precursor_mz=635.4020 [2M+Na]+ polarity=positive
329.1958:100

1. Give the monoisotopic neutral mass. 306.2056
2. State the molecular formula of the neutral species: C16H26N4O2
3. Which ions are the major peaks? 329.1958 C16H26N4NaO2+
4. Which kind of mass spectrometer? Bruker timsTOF Pro 2
5. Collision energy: 20 eV
6. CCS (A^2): 255.4
